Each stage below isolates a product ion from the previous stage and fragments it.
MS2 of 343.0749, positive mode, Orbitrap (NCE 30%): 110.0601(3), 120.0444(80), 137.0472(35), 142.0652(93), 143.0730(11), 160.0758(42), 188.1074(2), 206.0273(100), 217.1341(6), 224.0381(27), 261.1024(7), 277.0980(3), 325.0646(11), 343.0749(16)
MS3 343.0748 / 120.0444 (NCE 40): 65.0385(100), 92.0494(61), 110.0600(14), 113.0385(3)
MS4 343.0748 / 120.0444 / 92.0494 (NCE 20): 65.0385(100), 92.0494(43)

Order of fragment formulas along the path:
C17H15N2O4S+, minus C10H9NO3S gives C7H6NO+, minus CO gives C6H6N+
Adduct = [M+H]+
Formula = C17H14N2O4S
Smiles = Cc1cc(S(=O)(=O)Nc2cccc(C(=O)O)c2)c2ncccc2c1
Name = 3-(6-methylquinoline-8-sulfonamido)benzoic acid
